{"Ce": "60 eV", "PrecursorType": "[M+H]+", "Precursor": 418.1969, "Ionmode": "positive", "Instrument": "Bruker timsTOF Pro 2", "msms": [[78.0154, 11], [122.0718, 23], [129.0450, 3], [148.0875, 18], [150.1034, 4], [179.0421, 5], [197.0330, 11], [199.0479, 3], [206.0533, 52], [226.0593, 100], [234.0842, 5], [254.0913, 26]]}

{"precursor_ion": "C20H23F3N7+", "fragments": "254.0913 C12H11F3N3+; 234.0842 C12H10F2N3+; 226.0593 C10H7F3N3+; 206.0533 C10H6F2N3+; 197.0330 C9H4F3N2+; 179.0421 C9H5F2N2+; 148.0875 C8H10N3+; 122.0718 C6H8N3+", "formula": "C20H22F3N7", "groups": "tertiary amine, benzene ring, piperazine, pyrimidine, trifluoromethyl", "smiles": "FC(F)(F)c1nc(NCCCN2CCN(c3ncccn3)CC2)c2ccccc2n1"}
